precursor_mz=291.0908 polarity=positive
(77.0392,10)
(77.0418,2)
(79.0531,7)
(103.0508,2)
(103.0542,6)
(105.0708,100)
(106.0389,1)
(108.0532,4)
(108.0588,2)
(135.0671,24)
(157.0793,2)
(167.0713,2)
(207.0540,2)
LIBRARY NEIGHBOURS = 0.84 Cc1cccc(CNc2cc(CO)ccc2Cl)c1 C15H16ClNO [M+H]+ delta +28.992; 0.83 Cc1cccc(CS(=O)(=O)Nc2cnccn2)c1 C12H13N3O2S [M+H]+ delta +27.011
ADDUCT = [M+H]+
NEUTRAL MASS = 290.0837
FORMULA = C13H14N4O2S
FRAGMENTS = 105.0708 C8H9+; 103.0542 C8H7+; 79.0531 C6H7+; 77.0392 C6H5+
DIAGNOSTIC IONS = 77.0392 = phenyl
GROUPS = nitrile, sulfonamide, benzene ring, pyrazole
NAME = N-(4-cyano-3-methyl-1H-pyrazol-5-yl)-1-(3-methylphenyl)methanesulfonamide
SMILES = N#Cc1c(C)n[nH]c1NS(=O)(=O)Cc1cccc(C)c1
INSTRUMENT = Bruker timsTOF Pro 2
COLLISION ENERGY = 40 eV
CCS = 162.8
